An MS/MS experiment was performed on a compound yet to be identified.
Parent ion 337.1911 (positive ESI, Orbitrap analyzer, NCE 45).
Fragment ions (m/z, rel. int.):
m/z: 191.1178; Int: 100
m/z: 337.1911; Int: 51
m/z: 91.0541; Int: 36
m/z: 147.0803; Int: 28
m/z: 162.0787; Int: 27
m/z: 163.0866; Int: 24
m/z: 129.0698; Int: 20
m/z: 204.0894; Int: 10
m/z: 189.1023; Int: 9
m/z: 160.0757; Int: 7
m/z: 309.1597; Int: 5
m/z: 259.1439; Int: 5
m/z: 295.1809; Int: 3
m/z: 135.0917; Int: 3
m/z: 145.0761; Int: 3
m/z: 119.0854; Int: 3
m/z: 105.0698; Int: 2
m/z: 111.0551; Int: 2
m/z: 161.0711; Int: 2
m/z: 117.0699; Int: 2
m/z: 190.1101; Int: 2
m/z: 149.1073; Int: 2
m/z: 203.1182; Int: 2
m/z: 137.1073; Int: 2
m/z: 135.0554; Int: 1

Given [M+H]+, one obtains M = 337.1911 - 1.0073 = 336.1838 Da.
With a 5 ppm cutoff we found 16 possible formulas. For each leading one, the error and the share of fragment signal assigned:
C21H24N2O2 +0.1 ppm, 100%
C18H25FN2O3 -3.3 ppm, 98%
C14H21FN8O +4.7 ppm, 93%
Best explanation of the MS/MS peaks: C21H24N2O2 (+0.1 ppm, RDBE 11).
Top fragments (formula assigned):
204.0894 C11H12N2O2+, loss of C10H13
191.1178 C11H15N2O+, loss of C10H10O
189.1023 C11H13N2O+, loss of C10H12O
163.0866 C9H11N2O+, loss of C12H14O
162.0787 C9H10N2O+, loss of C12H15O
160.0757 C10H10NO+, loss of C11H15NO
147.0803 C10H11O+, loss of C11H14N2O
129.0698 C10H9+, loss of C11H16N2O2
91.0541 C7H7+, loss of C14H18N2O2; benzyl/tropylium
Pieces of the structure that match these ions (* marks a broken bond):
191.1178 *Nc1ccc2c(c1)CCC(=O)N2CC
189.1023 *Nc1ccc2c(c1)CCC(=O)N2CC
163.0866 *Nc1ccc2c(c1)CCC(=O)N2*
162.0787 *Nc1ccc2c(c1)CCC(=O)N2*
On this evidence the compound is N-(1-ethyl-2-oxo-1,2,3,4-tetrahydroquinolin-6-yl)-4-phenylbutanamide (C21H24N2O2), SMILES CCN1C(=O)CCc2cc(NC(=O)CCCc3ccccc3)ccc21.
